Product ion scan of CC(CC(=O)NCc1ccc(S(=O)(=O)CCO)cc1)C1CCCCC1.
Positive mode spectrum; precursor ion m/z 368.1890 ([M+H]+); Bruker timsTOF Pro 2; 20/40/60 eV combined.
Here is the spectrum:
mz & height \\
368.189 & 100 \\
107.049 & 86 \\
91.054 & 20 \\
77.039 & 9 \\
135.118 & 6 \\
106.066 & 5 \\
148.076 & 5 \\
274.181 & 5 \\
109.102 & 4 \\
79.055 & 4 \\
260.201 & 4 \\
199.043 & 2 \\
258.187 & 2 \\
CCS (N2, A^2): 197.5
